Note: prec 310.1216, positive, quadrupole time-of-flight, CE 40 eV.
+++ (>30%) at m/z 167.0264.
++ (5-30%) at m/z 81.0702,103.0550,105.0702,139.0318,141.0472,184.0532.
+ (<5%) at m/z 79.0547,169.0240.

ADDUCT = [M+H]+
NEUTRAL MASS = 309.1132
PRECURSOR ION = C16H21ClNO3+
FRAGMENTS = 184.0532 C9H11ClNO+, 167.0264 C9H8ClO+, 141.0472 C8H10Cl+, 139.0318 C8H8Cl+, 81.0702 C6H9+
FORMULA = C16H20ClNO3
RDBE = 7
GROUPS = carboxylic acid, amide, benzene ring, aryl chloride
SMILES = Cc1cc(Cl)c(C(=O)NC2CCC(C(=O)O)CC2)cc1C
NAME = 4-(2-chloro-4,5-dimethylbenzamido)cyclohexane-1-carboxylic acid
